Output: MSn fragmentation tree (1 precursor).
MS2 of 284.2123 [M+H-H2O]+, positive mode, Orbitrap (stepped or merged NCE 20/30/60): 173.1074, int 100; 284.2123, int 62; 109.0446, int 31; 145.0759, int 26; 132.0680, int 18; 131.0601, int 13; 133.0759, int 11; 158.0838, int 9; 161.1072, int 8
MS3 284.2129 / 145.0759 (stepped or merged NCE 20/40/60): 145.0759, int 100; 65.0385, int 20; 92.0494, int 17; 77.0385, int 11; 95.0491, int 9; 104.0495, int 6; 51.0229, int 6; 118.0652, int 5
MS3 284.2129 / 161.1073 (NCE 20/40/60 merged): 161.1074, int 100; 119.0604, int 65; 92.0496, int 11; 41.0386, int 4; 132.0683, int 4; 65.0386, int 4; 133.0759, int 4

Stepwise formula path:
C18H26N3+, minus C9H17N gives C9H9N2+
C18H26N3+, minus C8H13N gives C10H13N2+
- Suggest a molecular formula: C18H27N3O
- Molecular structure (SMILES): CCCn1c(CNCC2(O)CCCCC2)nc2ccccc21
